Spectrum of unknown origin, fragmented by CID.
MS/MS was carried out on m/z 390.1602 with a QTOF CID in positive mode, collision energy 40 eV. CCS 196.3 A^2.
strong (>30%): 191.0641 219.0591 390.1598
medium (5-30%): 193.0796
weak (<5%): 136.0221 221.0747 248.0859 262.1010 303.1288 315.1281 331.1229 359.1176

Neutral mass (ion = [M+H]+): 390.1602 - 1.0073 = 389.1529 Da.
Candidates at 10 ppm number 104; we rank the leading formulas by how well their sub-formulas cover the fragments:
C13H18F3N9O2 -1.6 ppm, 100%
C12H22F3N5O6 +1.8 ppm, 100%
C18H23N5O3S +2.0 ppm, 100%
Explained-intensity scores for C18H23N5O3S and C13H18F3N9O2 are indistinguishable; the molecular formula is C18H23N5O3S (+2.0 ppm, RDBE 10).
Top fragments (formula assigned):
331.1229 C16H19N4O2S+, loss of C2H5NO
219.0591 C11H11N2OS+, loss of C7H13N3O2
193.0796 C10H13N2S+, loss of C8H11N3O3
191.0641 C10H11N2S+, loss of C8H13N3O3
Q: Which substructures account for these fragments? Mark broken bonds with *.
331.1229 *CN1CCN(C(=O)c2sc3nc(CC)nc(C)c3c2C)CC1=O
219.0591 *C(=O)c1sc2nc(CC)nc(C)c2c1C
193.0796 *c1sc2nc(CC)nc(C)c2c1C
191.0641 *c1sc2nc(CC)nc(C)c2c1C
Final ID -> CCc1nc(C)c2c(C)c(C(=O)N3CCN(CC(=O)NC)C(=O)C3)sc2n1 | C18H23N5O3S
